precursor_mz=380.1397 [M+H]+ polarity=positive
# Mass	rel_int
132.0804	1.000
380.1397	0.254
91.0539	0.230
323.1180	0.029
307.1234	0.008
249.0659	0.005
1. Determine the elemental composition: C24H17N3O2
2. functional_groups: lactam; benzene ring; pyrimidine
3. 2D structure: CN1C(=O)c2ccccc2-n2c(nc3ccccc3c2=O)C1=Cc1ccccc1
4. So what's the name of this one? Benzomalvin B
5. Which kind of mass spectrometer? Orbitrap ID-X
6. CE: NCE 30
